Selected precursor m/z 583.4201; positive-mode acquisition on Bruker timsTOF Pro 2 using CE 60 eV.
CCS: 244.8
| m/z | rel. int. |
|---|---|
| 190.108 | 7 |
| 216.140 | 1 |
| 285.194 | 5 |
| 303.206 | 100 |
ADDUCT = [2M+Na]+
FORMULA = C16H28N2O2
SMILES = CN(C)C(=O)CC1(O)CCCN(CC2=CCCCC2)C1
